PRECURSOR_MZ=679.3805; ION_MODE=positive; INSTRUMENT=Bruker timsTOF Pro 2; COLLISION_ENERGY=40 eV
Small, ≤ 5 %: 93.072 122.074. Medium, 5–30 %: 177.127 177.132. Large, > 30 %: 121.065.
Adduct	[2M+H]+
Formula	C18H29NO3S
Precursor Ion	C36H59N2O6S2+
Fragments	177.127 C12H17O+, 121.065 C8H9O+
Smiles	CC(NCC1CCS(=O)(=O)CC1)c1ccc(OC(C)(C)C)cc1
